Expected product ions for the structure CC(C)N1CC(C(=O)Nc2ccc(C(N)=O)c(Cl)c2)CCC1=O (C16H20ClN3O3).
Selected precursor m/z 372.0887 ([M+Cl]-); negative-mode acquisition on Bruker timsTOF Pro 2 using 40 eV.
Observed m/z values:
moderate (5 to 30%) at m/z 154.0901, 223.0267, 293.1075.
intense (over 30%) at m/z 169.0173, 336.1131.
